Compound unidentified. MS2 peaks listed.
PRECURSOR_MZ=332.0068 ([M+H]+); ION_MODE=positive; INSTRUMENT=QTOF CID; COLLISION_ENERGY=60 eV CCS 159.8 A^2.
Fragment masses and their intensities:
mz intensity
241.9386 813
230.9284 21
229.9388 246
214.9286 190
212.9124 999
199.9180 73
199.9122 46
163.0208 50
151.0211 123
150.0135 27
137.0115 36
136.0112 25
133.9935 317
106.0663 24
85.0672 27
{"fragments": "241.9386 C7H5BrN3S+; 229.9388 C6H5BrN3S+; 214.9286 C6H4BrN2S+; 212.9124 C6H2BrN2S+; 133.9935 C6H2N2S+", "formula": "C11H14BrN3O2S", "groups": "alcohol, thiophene, pyrimidine, aryl bromide", "smiles": "CC(CO)(CO)CNc1ncc2scc(Br)c2n1", "name": "2-[({7-bromothieno[3,2-d]pyrimidin-2-yl}amino)methyl]-2-methylpropane-1,3-diol"}
